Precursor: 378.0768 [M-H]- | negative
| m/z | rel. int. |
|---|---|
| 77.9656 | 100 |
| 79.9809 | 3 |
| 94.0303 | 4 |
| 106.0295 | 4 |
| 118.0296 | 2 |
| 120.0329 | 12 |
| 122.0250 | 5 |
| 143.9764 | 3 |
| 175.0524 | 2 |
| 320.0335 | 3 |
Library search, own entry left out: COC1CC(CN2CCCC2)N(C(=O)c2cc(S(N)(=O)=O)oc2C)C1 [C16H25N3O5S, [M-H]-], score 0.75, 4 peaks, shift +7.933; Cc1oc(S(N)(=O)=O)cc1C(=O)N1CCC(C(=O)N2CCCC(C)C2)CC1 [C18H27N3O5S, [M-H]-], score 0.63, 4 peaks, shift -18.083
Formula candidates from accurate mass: C16H17N3O6S (+0.7 ppm), C9H14F5N7O2S (-2.4 ppm), C12H27ClNO4PS2 (+8.7 ppm); 140 CHNOPSFCl formulas within 10 ppm
What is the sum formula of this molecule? C16H17N3O6S
Formula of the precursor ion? C16H16N3O6S-
Label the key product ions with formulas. 320.0335 C13H10N3O5S-, 120.0329 C6H4N2O-, 77.9656 NO2S-
Resolved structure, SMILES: COc1ccc(Cc2noc(-c3cc(S(N)(=O)=O)oc3C)n2)cc1OC
MS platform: Bruker timsTOF Pro 2
Energy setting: 60 eV
CCS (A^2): 202.3
